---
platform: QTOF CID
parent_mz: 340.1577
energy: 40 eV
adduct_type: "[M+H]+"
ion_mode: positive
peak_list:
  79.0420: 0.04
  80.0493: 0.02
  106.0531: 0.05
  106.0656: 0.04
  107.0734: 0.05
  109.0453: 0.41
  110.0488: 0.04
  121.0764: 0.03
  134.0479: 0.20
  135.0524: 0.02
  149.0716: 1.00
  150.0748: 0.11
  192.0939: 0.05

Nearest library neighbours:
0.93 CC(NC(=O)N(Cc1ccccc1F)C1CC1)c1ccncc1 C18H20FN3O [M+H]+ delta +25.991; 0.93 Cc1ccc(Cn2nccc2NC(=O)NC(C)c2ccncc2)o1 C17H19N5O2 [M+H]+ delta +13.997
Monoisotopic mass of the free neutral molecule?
339.1495
What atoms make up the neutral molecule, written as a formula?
C18H18FN5O
What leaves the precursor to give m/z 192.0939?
C8H8N2O
Identify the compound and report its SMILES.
CC(NC(=O)Nc1ccnn1Cc1ccccc1F)c1ccncc1
Give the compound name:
3-{1-[(2-fluorophenyl)methyl]-1H-pyrazol-5-yl}-1-[1-(pyridin-4-yl)ethyl]urea
